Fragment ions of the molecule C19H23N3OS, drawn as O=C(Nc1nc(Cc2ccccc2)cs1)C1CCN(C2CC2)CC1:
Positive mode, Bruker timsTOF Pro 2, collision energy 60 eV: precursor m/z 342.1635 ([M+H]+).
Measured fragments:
moderate (5-30%):
91.055 [C7H7+], 119.074 [C8H9N+], 79.055 [C6H7+], 106.066 [C7H8N+], 122.097 [C8H12N+], 84.082 [C5H10N+], 132.081 [C9H10N+]
major (30-100%):
152.108 [C9H14NO+], 124.113 [C8H14N+], 113.018 [C4H5N2S+], 82.066 [C5H8N+], 96.082 [C6H10N+], 94.066 [C6H8N+], 134.097 [C9H12N+], 118.066 [C8H8N+], 80.051 [C5H6N+]
